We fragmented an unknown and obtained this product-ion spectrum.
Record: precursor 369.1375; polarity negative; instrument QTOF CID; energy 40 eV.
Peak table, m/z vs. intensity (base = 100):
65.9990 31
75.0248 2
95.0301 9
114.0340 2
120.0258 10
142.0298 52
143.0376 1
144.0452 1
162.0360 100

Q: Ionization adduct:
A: [M-H]-
Q: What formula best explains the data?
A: C19H19FN4O3
Q: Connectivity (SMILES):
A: CC1Cc2c(C(=O)NCc3cc(-c4ccccc4F)on3)n[nH]c2C(C)O1
